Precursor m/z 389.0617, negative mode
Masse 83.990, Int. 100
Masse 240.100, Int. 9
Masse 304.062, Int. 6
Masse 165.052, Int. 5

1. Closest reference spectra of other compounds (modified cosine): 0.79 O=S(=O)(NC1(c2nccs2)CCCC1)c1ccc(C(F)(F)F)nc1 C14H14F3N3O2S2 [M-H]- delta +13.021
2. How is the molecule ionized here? [M-H]-
3. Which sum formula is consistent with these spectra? C16H17F3N2O2S2
4. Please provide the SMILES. C1CCCC1(NS(=O)(=O)c1ccc(CC(F)(F)F)cc1)c1nccs1
5. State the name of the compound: N-[1-(1,3-thiazol-2-yl)cyclopentyl]-4-(2,2,2-trifluoroethyl)benzene-1-sulfonamide
6. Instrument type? Bruker timsTOF Pro 2
7. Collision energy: 40 eV
8. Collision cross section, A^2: 183.6
